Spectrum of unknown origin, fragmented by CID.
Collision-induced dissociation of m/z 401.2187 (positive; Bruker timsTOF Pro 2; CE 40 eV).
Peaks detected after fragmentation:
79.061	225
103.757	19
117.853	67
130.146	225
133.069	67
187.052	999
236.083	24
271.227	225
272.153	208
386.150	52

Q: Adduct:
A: [M+H]+
Q: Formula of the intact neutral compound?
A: C21H28N4O4
Q: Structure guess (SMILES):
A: Cc1noc(-c2ccccc2C(=O)NC2CCN(C(=O)OC(C)(C)C)C(C)C2)n1
